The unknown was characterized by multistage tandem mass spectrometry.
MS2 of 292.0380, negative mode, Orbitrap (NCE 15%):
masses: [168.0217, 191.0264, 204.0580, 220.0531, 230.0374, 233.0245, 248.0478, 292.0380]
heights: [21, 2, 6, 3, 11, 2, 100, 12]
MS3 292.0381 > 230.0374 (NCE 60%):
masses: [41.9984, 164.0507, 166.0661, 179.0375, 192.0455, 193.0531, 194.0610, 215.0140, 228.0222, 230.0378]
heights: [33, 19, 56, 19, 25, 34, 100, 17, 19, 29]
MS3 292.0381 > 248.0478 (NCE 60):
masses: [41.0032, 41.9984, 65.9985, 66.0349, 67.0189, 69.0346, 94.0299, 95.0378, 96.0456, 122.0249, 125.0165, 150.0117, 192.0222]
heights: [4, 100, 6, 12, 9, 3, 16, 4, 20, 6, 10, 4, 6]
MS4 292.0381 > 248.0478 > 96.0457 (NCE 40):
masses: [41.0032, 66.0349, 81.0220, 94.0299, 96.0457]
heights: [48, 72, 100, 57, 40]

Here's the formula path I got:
C14H11ClNO4- -(CH2O3)-> C13H9ClNO-
C14H11ClNO4- -(CO2)-> C13H11ClNO2- -(C8H5ClO)-> C5H6NO-
{"adduct": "[M-H]-", "formula": "C14H12ClNO4", "smiles": "Cc1cc(Cl)ccc1C(=O)NCc1ccc(C(=O)O)o1"}
